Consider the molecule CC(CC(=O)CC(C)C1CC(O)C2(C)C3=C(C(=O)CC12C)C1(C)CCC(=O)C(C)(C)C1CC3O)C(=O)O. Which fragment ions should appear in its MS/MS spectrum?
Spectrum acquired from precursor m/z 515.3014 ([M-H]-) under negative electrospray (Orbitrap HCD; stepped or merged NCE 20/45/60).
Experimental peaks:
79.055 2 C6H7-
85.065 3 C5H9O-
149.060 6 C9H9O2-
149.097 3 C10H13O-
151.112 4 C10H15O-
195.102 5 C11H15O3-
233.154 2 C15H21O2-
285.148 28 C18H21O3-
285.184 3 C19H25O2-
299.164 17 C19H23O3-
300.172 7 C19H24O3-
301.180 9 C19H25O3-
332.162 3 C19H24O5-
355.226 3 C23H31O3-
435.288 4 C29H39O3-
453.299 3 C29H41O4-
497.289 12 C30H41O6-
515.299 100 C30H43O7-
